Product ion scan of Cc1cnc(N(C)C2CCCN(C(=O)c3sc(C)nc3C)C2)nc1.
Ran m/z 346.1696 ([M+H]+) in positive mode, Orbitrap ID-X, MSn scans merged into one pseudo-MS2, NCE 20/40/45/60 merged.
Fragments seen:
44.9793 : 46.2
70.9949 : 100.0
112.0214 : 76.9 = C5H6NS+
124.0868 : 3.3 = C6H10N3+
140.0163 : 53.1 = C6H6NOS+
223.0900 : 7.3 = C11H15N2OS+
233.1397 : 4.2 = C12H17N4O+
346.1692 : 17.4 = C17H24N5OS+
